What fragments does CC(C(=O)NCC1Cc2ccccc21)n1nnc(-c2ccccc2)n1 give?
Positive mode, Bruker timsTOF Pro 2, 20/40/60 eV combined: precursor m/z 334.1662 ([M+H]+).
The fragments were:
334.1678 -- 15
160.1129 -- 32
143.0868 -- 18
128.0628 -- 18
117.0708 -- 100
115.0551 -- 49
91.0553 -- 29
